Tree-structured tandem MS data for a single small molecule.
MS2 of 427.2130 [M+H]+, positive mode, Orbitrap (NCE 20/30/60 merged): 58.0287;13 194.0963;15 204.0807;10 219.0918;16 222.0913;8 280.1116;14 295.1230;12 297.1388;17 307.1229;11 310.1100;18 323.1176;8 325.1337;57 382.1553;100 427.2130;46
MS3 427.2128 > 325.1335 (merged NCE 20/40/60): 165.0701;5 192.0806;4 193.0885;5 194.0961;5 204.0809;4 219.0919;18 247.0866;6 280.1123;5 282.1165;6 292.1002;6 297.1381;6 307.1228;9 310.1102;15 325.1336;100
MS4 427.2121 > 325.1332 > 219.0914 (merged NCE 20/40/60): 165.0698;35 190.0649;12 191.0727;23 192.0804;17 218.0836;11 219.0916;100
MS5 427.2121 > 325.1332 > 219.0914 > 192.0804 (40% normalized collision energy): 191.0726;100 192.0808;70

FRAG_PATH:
C26H27N4O2+ -(C4H10N2O)-> C22H17N2O+ -(C7H6O)-> C15H11N2+ -(CHN)-> C14H10N+
{"formula": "C26H26N4O2", "class": "Indoles and derivatives / Indolecarboxylic acids and derivatives", "name": "MEK inhibitor", "smiles": "c1(C(=Nc2cccc(CN(C)C)c2)c2c(O)[nH]c3cc(C(=O)NC)ccc23)ccccc1"}
